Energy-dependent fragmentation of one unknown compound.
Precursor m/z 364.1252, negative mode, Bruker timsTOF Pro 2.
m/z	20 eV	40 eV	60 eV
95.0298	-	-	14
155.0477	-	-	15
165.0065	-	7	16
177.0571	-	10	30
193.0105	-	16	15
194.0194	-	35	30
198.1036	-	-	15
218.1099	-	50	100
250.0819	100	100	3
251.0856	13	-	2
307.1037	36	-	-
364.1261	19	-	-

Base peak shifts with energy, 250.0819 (C12H13FN3S-) first, then 218.1099 (C12H13FN3-) at the top of the ramp.
{"adduct": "[M-H]-", "fragments": "307.1037 C14H16FN4OS-, 250.0819 C12H13FN3S-, 218.1099 C12H13FN3-, 198.1036 C12H12N3-, 194.0194 C8H5FN3S-, 95.0298 C6H4F-", "formula": "C16H20FN5O2S", "smiles": "CNC(=O)NC(=O)CSc1nnc(-c2ccccc2F)n1CC(C)C", "name": "1-(2-{[5-(2-fluorophenyl)-4-(2-methylpropyl)-4H-1,2,4-triazol-3-yl]sulfanyl}acetyl)-3-methylurea"}
